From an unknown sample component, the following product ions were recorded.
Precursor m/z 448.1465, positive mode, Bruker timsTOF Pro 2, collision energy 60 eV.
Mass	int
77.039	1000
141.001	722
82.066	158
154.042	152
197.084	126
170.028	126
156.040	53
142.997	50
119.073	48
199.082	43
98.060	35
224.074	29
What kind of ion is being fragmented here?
[M+H]+
Give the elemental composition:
C22H26ClN3O3S
What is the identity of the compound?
1-[1-(benzenesulfonyl)piperidine-4-carbonyl]-4-(3-chlorophenyl)piperazine
Structure, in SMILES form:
O=C(C1CCN(S(=O)(=O)c2ccccc2)CC1)N1CCN(c2cccc(Cl)c2)CC1
